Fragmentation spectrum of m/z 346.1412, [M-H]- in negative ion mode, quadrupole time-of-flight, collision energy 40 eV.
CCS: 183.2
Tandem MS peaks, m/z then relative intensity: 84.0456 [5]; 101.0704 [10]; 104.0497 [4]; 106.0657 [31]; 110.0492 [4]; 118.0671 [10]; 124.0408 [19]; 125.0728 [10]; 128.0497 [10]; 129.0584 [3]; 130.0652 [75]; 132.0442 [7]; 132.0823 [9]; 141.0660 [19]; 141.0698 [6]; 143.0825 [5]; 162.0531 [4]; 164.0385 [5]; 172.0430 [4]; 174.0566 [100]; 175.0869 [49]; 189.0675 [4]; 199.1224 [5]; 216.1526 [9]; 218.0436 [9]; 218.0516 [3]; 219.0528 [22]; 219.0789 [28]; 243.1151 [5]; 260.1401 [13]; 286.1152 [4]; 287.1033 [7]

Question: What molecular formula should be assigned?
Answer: C17H21N3O5
Question: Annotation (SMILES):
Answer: CC(=O)NC(C)(C)C(=O)NC1CCc2cc(C(=O)O)ccc2NC1=O
